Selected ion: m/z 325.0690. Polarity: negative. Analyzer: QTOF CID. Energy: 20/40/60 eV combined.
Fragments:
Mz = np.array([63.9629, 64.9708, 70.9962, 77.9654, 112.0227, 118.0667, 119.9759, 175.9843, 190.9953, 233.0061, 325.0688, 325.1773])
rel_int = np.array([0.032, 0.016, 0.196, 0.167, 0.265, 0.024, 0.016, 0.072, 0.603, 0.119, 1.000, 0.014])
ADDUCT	[M-H]-
FORMULA	C14H18N2O3S2
SMILES	Cc1nc(C)c(S(=O)(=O)NC(CO)Cc2ccccc2)s1
NAME	N-[(2R)-1-hydroxy-3-phenylpropan-2-yl]-2,4-dimethyl-1,3-thiazole-5-sulfonamide
